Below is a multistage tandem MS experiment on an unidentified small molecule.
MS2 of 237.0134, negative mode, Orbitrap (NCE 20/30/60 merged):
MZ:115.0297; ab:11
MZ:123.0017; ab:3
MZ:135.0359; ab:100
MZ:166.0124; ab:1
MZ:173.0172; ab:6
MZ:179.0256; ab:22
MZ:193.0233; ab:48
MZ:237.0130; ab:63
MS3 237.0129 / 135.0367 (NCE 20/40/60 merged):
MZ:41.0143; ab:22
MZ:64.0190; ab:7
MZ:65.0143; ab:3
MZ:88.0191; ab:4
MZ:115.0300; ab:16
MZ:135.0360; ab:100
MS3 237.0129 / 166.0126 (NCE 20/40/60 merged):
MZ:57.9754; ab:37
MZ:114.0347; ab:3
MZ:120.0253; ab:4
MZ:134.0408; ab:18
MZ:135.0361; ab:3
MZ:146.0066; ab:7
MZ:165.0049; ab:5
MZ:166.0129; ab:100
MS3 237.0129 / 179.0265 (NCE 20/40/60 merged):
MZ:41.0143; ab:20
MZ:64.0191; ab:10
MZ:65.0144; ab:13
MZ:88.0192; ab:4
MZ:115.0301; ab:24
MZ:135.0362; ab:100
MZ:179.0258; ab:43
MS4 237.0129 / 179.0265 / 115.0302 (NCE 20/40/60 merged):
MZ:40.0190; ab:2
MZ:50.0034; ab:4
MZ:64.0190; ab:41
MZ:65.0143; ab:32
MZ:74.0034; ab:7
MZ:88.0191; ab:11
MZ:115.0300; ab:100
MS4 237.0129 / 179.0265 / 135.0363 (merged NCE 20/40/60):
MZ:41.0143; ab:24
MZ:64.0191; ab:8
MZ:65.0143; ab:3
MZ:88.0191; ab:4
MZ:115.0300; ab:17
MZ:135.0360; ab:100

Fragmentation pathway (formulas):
C10H6FN2O2S-, minus C2H2S gives C8H4FN2O2-, minus CO2 gives C7H4FN2-
1. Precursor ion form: [M-H]-
2. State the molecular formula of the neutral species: C10H7FN2O2S
3. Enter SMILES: O=C(O)c1ccc(Nc2nccs2)cc1F
